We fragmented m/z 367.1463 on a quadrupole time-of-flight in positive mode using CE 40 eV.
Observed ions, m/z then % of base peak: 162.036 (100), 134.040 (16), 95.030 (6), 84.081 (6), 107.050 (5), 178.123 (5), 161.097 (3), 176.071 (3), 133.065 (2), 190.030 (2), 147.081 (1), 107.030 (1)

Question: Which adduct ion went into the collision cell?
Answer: [M+H]+
Question: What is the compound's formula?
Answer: C21H19FN2O3
Question: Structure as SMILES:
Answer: O=C(c1cc(-c2cccc(F)c2)no1)N1CCC(c2ccc(O)cc2)CC1
